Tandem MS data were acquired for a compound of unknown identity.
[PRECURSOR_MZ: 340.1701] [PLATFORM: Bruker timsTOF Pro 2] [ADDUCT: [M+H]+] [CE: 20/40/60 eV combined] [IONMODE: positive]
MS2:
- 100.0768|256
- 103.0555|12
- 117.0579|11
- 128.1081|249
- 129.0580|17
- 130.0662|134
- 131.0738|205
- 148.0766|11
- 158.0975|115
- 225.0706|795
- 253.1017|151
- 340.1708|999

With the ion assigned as [M+H]+, the free molecule has mass 340.1701 - 1.0073 = 339.1628.
Formula: C16H25N3O3S, +3.4 ppm, RDBE 6 (one of 40 candidates at 10 ppm).
Fragment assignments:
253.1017 C12H17N2O2S+, loss of morpholine (C4H9NO)
225.0706 C10H13N2O2S+, loss of C6H13NO
158.0975 C11H12N+, loss of C5H14N2O3S
131.0738 C9H9N+, loss of C7H17N2O3S
130.0662 C9H8N+, loss of C7H18N2O3S
128.1081 C7H14NO+, loss of C9H12N2O2S
100.0768 C5H10NO+, loss of C11H16N2O2S; methylene-morpholinium
Explained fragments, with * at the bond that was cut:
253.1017 *CCCN1CCc2ccc(S(=O)(=O)NC)cc21
225.0706 *CN1CCc2ccc(S(=O)(=O)NC)cc21
158.0975 *CCCN1CCc2ccc(*)cc21
131.0738 *CN1CCc2ccc(*)cc21
The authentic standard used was N-methyl-1-[3-(morpholin-4-yl)propyl]-2,3-dihydro-1H-indole-6-sulfonamide, C16H25N3O3S, SMILES CNS(=O)(=O)c1ccc2c(c1)N(CCCN1CCOCC1)CC2.
